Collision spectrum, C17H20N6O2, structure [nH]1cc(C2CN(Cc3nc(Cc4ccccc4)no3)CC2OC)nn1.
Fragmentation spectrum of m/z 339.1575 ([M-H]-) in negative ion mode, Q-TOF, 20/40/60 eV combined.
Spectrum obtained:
- large (above 30% of base peak): 339.157 [C17H19N6O2-], 179.094 [C8H11N4O-], 131.061 [C8H7N2-]
- medium (5-30%): 167.094 [C7H11N4O-], 120.057 [C6H6N3-]
- small (below 5%): 207.088, 117.047, 92.051 [C6H6N-]
